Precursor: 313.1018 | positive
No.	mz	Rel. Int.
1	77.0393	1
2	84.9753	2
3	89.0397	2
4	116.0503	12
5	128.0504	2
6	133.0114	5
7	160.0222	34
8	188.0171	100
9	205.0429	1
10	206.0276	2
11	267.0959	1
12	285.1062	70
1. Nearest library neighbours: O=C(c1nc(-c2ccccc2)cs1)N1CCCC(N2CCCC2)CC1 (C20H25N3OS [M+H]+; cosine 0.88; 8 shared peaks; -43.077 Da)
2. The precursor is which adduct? [M+H-NH3]+
3. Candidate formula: C17H19N3O2S
4. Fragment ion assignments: 285.1062 C16H17N2OS+; 188.0171 C10H6NOS+; 160.0222 C9H6NS+
5. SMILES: NC(=O)C1(NC(=O)c2csc(-c3ccccc3)n2)CCCCC1
6. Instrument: Bruker timsTOF Pro 2
7. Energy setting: stepped 20/40/60 eV
8. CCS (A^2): 177.5
